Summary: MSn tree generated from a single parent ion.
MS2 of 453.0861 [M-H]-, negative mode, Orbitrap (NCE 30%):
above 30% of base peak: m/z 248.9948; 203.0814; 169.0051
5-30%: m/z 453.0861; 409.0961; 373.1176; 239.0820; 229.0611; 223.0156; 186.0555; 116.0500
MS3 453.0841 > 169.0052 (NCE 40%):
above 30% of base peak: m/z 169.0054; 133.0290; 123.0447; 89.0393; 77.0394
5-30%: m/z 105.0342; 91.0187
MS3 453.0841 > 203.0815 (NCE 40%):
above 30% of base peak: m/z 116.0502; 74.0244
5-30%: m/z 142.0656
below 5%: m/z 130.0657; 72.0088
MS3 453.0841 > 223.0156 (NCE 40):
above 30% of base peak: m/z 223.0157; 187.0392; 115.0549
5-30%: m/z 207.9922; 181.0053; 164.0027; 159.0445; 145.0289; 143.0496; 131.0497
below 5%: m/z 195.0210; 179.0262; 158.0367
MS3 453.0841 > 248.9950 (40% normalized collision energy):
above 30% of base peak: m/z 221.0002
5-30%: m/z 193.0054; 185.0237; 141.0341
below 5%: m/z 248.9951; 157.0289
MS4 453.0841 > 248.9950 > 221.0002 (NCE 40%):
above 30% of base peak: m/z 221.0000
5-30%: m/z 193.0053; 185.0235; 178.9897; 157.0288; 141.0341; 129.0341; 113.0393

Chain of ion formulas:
C23H18ClN2O6- -(C12H7ClO4)-> C11H11N2O2-
C23H18ClN2O6- -(C11H12N2O2)-> C12H6ClO4- -(CO)-> C11H6ClO3-
1. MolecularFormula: C23H19ClN2O6
2. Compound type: Carboxylic acids and derivatives
3. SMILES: Cc1c(CC(=O)NC(Cc2c[nH]c3ccccc23)C(=O)O)c(=O)oc2cc(O)c(Cl)cc12
